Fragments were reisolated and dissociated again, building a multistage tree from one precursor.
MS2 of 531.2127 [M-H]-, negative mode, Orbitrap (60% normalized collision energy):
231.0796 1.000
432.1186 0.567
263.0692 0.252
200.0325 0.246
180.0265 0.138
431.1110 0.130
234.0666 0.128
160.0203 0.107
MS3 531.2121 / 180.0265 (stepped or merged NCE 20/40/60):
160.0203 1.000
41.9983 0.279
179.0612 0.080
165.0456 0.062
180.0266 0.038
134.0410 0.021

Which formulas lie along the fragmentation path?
C29H26F3N6O-, minus C20H22FN5 gives C9H4F2NO-
Suggest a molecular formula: C29H27F3N6O. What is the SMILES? Cc1ccc(C(=O)Nc2ccc(CN3CCN(C)CC3)c(C(F)(F)F)c2)cc1C#Cc1cnc2cccnn12. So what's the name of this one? Ponatinib.
